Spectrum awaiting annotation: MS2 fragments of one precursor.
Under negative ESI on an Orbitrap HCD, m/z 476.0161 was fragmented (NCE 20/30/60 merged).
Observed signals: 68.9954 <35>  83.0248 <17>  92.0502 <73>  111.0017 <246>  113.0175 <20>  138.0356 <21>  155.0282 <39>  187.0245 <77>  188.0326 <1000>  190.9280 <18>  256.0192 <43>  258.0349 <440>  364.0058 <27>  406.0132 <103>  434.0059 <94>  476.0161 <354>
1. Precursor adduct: [M-H]-
2. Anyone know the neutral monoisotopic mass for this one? 477.0252
3. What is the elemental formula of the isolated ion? C15H12F6N3O4S2-
4. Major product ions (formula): 406.0132 C12H10F6N3O2S2-; 188.0326 C8H5F3NO-; 111.0017 C4H3N2S-
5. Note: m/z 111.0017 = C4H3N2S-
6. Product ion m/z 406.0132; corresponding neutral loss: C3H2O2
7. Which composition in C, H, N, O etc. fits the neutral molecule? C15H13F6N3O4S2
8. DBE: 8
9. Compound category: Benzene and substituted derivatives / Sulfanilides
10. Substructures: amide; alcohol; aniline nitrogen; sulfonamide; benzene ring; thiazole; trifluoromethyl
11. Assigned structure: CC(=O)Nc1nc(C)c(S(=O)(=O)Nc2ccc(C(O)(C(F)(F)F)C(F)(F)F)cc2)s1
